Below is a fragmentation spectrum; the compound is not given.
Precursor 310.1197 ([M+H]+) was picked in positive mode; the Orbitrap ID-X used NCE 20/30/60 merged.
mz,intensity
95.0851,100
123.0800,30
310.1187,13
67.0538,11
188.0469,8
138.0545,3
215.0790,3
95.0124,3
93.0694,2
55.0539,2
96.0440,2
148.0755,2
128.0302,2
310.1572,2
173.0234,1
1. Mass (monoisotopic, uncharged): 309.1132
2. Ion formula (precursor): C16H21ClNO3+
3. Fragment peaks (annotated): 188.0469 C8H11ClNO2+, 138.0545 C7H8NO2+, 123.0800 C8H11O+, 95.0851 C7H11+, 67.0538 C5H7+
4. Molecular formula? C16H20ClNO3
5. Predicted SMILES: COc1cc(NC(=O)C2CC3CCC2C3)c(OC)cc1Cl
